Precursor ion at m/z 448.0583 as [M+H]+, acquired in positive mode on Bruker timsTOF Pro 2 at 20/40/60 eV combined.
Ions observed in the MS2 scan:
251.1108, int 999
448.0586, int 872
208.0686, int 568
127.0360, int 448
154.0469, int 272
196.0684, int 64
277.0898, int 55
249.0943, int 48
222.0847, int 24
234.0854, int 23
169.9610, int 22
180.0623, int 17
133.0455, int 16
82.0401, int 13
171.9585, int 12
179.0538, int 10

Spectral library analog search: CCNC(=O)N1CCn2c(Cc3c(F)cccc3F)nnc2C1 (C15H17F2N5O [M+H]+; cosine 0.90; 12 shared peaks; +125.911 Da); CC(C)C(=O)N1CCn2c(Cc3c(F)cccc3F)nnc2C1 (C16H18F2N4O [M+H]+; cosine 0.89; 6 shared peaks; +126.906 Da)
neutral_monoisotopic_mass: 447.0506
What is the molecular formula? C19H16BrF2N5O
Which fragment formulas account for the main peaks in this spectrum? 251.1108 C12H13F2N4+; 208.0686 C10H8F2N3+; 127.0360 C7H5F2+
Translate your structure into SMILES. O=C(Nc1ccc(Br)cc1)N1CCn2c(Cc3cccc(F)c3F)nnc2C1
